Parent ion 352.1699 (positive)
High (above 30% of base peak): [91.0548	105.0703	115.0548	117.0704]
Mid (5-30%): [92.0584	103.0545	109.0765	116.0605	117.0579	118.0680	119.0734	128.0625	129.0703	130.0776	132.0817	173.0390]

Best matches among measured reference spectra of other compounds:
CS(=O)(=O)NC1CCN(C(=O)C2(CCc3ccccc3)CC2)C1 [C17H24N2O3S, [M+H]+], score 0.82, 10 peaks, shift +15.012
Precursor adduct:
[M+H]+
Candidate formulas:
C17H25N3O3S (+2.7 ppm), C17H25F4NS (-5.0 ppm), C18H26NO4P (+7.6 ppm); 48 CHNOPSFCl formulas within 10 ppm
Assigned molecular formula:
C17H25N3O3S
Assigned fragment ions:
117.0704 C9H9+; 115.0548 C9H7+; 91.0548 C7H7+
Structural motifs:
alcohol; sulfonamide; benzene ring; imidazole
Compound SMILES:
CCn1cc(S(=O)(=O)NCC(CC(C)O)c2ccccc2)nc1C
Instrument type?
Bruker timsTOF Pro 2
CE:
60 eV
CCS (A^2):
183.9
